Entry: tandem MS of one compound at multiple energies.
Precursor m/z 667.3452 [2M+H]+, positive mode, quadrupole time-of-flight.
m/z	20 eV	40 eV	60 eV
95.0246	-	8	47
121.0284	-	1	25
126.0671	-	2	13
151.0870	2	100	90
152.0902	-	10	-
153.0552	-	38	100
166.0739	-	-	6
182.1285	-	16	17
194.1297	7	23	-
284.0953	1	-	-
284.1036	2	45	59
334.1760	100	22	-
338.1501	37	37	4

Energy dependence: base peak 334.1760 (C17H24N3O4+) at low CE -> 153.0552 (C8H9O3+) at high CE.
FRAGMENTS: 334.1760 C17H24N3O4+, 284.1036 C15H14N3O3+, 194.1297 C10H16N3O+, 182.1285 C9H16N3O+, 153.0552 C8H9O3+, 151.0870 C8H11N2O+, 126.0671 C5H8N3O+, 121.0284 C7H5O2+
FORMULA: C17H23N3O4
SMILES: COC(=O)c1cc(CN(C)C(=O)c2cnn(C(C)(C)C)c2)oc1C
